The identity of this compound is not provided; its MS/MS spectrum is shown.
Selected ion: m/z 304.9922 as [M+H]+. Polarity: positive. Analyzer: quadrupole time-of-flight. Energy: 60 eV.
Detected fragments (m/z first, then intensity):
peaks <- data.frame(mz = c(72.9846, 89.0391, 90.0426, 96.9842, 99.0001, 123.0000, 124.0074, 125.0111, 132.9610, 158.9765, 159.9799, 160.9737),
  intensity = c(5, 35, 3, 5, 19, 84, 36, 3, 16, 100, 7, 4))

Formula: C11H10Cl2N2O2S
Smiles: CS(=O)(=O)c1nccn1Cc1cccc(Cl)c1Cl
